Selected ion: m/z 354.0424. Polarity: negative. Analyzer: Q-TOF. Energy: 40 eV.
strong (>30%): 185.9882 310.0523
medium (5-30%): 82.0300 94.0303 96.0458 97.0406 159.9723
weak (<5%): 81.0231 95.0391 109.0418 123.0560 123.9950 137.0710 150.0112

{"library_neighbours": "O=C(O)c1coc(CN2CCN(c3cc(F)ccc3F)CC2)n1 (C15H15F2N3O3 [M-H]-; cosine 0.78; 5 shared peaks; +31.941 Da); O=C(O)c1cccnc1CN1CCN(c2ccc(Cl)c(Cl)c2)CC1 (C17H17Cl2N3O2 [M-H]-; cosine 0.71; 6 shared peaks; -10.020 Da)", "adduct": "[M-H]-", "candidate_formulas": "C15H15Cl2N3O3 (+1.8 ppm), C11H7F6N5O2 (-2.0 ppm), C13H11ClFN5O4 (+3.7 ppm), C10H15ClFN5O4S (-5.8 ppm), C11H15FNO9P (+8.0 ppm); 128 CHNOPSFCl formulas within 10 ppm", "formula": "C15H15Cl2N3O3", "neutral_losses": "CO2 (carbon dioxide) to 310.0523", "name": "2-{[4-(2,4-dichlorophenyl)piperazin-1-yl]methyl}-1,3-oxazole-4-carboxylic acid", "smiles": "O=C(O)c1coc(CN2CCN(c3ccc(Cl)cc3Cl)CC2)n1"}
